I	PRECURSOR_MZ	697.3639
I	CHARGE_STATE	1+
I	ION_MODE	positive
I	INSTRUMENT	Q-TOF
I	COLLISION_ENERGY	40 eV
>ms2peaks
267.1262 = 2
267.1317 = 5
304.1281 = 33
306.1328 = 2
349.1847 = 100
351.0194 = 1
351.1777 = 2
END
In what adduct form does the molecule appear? [2M+H]+. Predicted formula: C15H23F3N4O2. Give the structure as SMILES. CN(C)C(C(=O)N1CCC(CO)(C(F)(F)F)CC1)c1cncn1C.
